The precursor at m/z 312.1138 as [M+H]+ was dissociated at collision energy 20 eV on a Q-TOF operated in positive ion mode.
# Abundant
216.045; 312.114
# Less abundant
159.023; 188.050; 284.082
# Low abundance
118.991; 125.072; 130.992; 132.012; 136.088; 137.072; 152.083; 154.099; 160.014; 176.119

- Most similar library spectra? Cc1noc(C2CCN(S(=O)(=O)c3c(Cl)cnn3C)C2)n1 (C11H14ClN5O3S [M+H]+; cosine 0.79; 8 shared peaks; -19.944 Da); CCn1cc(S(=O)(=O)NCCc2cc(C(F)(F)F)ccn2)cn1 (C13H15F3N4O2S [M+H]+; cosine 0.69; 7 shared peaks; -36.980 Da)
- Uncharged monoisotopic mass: 311.1052
- Which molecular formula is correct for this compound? C12H17N5O3S
- Give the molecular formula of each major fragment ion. 284.082 C10H14N5O3S+, 216.045 C7H10N3O3S+, 188.050 C6H10N3O2S+, 159.023 C5H7N2O2S+
- Tentative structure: c1cc(S(=O)(=O)N2CCC(c3nc(C)no3)C2)n(CC)n1
